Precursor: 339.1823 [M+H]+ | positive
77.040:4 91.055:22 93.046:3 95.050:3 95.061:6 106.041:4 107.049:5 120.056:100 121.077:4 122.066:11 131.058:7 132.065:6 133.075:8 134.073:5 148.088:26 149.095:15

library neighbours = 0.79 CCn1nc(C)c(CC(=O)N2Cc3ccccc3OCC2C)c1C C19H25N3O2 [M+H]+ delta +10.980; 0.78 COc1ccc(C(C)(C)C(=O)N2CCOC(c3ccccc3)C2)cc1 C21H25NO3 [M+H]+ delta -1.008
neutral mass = 338.1743
formula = C19H22N4O2
precursor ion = C19H23N4O2+
rdbe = 11
smiles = O=C(NCc1ccccc1OCC=C)c1ccnc(N2CCCC2)n1
instrument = Bruker timsTOF Pro 2
collision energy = 60 eV
ccs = 185.7
